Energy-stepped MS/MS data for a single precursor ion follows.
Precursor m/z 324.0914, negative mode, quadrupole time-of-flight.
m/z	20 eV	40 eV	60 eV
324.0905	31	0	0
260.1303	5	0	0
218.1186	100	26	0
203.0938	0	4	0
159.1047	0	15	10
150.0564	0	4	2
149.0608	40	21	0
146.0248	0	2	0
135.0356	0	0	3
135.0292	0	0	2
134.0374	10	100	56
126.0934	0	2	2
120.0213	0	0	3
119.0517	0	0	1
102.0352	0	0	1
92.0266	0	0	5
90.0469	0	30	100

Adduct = [M-H]-
Fragments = 134.0374 C8H6O2-, 90.0469 C7H6-
Formula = C15H19NO5S
Name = methyl 4-[(cyclopentylcarbamoyl)methanesulfonyl]benzoate
Smiles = N(C(=O)CS(=O)(=O)c1ccc(C(=O)OC)cc1)C1CCCC1
